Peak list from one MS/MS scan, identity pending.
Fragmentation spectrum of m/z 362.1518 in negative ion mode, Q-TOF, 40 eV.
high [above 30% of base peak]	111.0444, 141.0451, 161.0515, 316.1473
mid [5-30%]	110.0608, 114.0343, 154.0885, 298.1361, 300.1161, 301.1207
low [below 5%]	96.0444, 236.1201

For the [M+HCOO]- case the neutral comes to 362.1518 - 44.9982 = 317.1536 Da.
Elemental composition C17H20FN3O2 (-1.1 ppm, RDBE 9), picked from 30 formulas within 10 ppm.
With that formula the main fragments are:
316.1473 C17H19FN3O2-, loss of formic acid from the adduct (CH2O2)
161.0515 C9H6FN2-, loss of C9H15NO4
141.0451 C9H5N2-, loss of C9H16FNO4
111.0444 C6H7O2-, loss of C12H14FN3O2
110.0608 C6H8NO-, loss of C12H13FN2O3
Annotated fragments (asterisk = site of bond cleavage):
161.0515 *c1ccc(-n2cccn2)c(F)c1
141.0451 *c1ccc(-n2cccn2)c(*)c1
111.0444 *C(=O)C1CC(C)(O)C1
110.0608 *NC(=O)C1CC(*)(C)C1
Compound: N-[(1R)-1-[3-fluoro-4-(1H-pyrazol-1-yl)phenyl]ethyl]-3-hydroxy-3-methylcyclobutane-1-carboxamide. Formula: C17H20FN3O2. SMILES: CC(NC(=O)C1CC(C)(O)C1)c1ccc(-n2cccn2)c(F)c1.
